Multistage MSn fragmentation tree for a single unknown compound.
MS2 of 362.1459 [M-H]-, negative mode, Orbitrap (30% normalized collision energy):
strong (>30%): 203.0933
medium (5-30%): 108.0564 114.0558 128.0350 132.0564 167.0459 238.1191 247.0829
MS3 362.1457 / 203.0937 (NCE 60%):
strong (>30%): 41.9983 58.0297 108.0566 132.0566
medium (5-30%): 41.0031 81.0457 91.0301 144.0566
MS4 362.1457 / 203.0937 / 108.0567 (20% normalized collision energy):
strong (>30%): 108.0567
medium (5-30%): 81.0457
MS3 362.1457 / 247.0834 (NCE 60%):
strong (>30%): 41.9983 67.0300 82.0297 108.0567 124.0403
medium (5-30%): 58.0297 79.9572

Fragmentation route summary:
C16H20N5O5-, minus C6H9NO4 gives C10H11N4O-, minus C5H5NO gives C5H6N3-
C16H20N5O5-, minus C5H9NO2 gives C11H11N4O3-
1. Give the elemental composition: C16H21N5O5
2. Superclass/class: Polypeptides
3. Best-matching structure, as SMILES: O=C1CCC(C(=O)NC(Cc2cnc[nH]2)C(=O)N2CCCC2C(=O)O)N1
4. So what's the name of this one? Pglu-his-pro
